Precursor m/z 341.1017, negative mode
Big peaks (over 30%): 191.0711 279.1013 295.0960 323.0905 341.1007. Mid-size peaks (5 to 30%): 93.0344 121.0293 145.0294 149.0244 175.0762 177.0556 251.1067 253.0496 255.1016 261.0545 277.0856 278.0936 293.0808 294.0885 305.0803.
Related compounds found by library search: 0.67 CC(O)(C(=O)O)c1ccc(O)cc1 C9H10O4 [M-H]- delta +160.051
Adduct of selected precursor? [M-H]-
Elemental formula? C19H18O6
Major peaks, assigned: 323.0905 C19H15O5-; 295.0960 C18H15O4-; 279.1013 C18H15O3-; 277.0856 C18H13O3-; 261.0545 C17H9O3-; 191.0711 C11H11O3-; 175.0762 C11H11O2-; 149.0244 C8H5O3-
Identify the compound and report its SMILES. C12=C(C(=O)CC(C)C1)C1C(=O)c3cccc(O)c3C(O)C1(O)C1OC21
Instrument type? Orbitrap ID-X
Collision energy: merged NCE 20/30/60
